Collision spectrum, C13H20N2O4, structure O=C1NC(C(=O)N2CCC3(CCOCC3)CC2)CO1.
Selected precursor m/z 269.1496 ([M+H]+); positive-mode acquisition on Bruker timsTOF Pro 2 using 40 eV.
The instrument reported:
79.0544 | 0.223; 81.0701 | 0.204; 86.0241 | 0.278; 93.0701 | 0.465; 95.0858 | 0.291; 109.1017 | 0.183; 110.0970 | 0.205; 140.1079 | 0.188; 154.1232 | 0.185; 156.1386 | 1.000; 168.1384 | 0.445; 184.1335 | 0.636
Ion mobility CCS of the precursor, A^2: 164.1
